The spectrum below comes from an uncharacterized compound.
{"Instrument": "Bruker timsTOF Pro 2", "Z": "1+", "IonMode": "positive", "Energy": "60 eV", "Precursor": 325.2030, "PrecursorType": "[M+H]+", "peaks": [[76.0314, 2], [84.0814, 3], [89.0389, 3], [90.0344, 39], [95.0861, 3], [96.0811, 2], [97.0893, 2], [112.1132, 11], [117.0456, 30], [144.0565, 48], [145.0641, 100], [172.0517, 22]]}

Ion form [M+H]+; neutral M computed as 325.2030 - 1.0073 = 324.1957.
24 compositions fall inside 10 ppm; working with C19H24N4O (+2.2 ppm; RDBE 10).
Product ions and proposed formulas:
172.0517 C9H6N3O+, loss of C10H19N
145.0641 C10H9O+, loss of C9H16N4
144.0565 C8H6N3+, loss of C11H19NO
112.1132 C7H14N+, loss of C12H11N3O
90.0344 C6H4N+, loss of C13H21N3O
89.0389 C7H5+, loss of C12H20N4O
84.0814 C5H10N+, loss of C14H15N3O; tetrahydropyridinium (piperidine type)
Structural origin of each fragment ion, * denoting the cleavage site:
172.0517 *C(=O)c1cccc(-n2cncn2)c1
144.0565 *c1cccc(-n2cncn2)c1
112.1132 *C1N(*)CCCC1(C)C
Correct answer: C=CCC1N(C(=O)c2cccc(-n3cncn3)c2)CCCC1(C)C with formula C19H24N4O
Alternative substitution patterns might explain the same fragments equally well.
